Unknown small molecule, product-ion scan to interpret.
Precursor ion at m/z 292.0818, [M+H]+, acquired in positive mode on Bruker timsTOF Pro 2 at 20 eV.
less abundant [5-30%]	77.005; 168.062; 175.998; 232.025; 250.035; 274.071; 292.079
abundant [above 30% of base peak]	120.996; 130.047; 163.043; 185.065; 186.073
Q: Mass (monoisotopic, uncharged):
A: 291.0741
Q: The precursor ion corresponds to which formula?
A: C12H16F2NO3S+
Q: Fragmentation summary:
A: 274.071 C12H14F2NO2S+; 232.025 C9H8F2NO2S+; 186.073 C9H10F2NO+; 168.062 C9H8F2N+; 163.043 C6H11O3S+; 130.047 C6H6F2N+; 120.996 C3H5O3S+; 77.005 C2H5OS+
Q: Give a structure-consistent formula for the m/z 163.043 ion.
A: C6H11O3S+
Q: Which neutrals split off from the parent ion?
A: H2O (water) to 274.071
Q: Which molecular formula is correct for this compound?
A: C12H15F2NO3S
Q: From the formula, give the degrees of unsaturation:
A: 5
Q: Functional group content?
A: amide, benzene ring, aryl fluoride
Q: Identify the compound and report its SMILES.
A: CC(C)S(=O)(=O)C(C)C(=O)Nc1cc(F)ccc1F
Q: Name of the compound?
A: N-(2,5-difluorophenyl)-2-(propane-2-sulfonyl)propanamide
